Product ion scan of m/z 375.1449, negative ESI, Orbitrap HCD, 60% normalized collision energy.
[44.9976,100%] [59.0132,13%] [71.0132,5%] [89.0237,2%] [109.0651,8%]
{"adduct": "[M-H]-", "formula": "C20H24O7", "class": "Lipids and lipid-like molecules / Prenol lipids", "smiles": "CC(=CC=CC1(C)OC(=O)C23CC=C(C(=O)O)CCC2(O)C1CC3)C(=O)O", "name": "Demethoxydeacetoxypseudolaric acid b"}
